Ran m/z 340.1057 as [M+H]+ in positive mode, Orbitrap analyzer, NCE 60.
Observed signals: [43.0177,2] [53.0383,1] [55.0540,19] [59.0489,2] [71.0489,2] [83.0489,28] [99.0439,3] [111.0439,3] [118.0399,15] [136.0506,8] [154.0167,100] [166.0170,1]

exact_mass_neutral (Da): 339.0986
Precursor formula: C15H19ClN3O4+
Formula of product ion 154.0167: C6H5ClN3+
Which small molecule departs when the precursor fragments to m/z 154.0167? C9H14O4
Top-ranked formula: C15H18ClN3O4
What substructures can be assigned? alcohol, pyrimidine, aryl chloride
Best-matching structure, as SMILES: CC1(C)OC2C(n3ccc4c(Cl)ncnc43)OC(CO)C2(C)O1
